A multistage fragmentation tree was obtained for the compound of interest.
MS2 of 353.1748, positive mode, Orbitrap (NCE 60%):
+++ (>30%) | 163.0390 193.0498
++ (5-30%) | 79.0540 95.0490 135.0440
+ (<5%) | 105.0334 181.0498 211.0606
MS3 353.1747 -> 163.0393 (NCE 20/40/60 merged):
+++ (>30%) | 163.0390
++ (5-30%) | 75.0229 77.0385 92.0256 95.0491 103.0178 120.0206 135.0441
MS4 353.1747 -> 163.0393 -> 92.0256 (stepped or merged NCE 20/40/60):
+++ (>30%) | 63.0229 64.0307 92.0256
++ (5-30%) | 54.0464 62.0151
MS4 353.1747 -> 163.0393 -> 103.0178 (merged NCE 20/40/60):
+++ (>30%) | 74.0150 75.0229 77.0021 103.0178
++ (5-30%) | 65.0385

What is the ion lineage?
C22H25O4+ -(C13H18O)-> C9H7O3+ -(C2H4O2)-> C7H3O+
Adduct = [M+H]+
Formula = C22H24O4
Np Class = Shikimates and Phenylpropanoids / Flavonoids / Flavanones
Smiles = COc1cc(OC)c2c(c1CC=C(C)C)OC(c1ccccc1)CC2=O
Name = candidone
Reported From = Tephrosia candida, Pongamia pinnata, among others
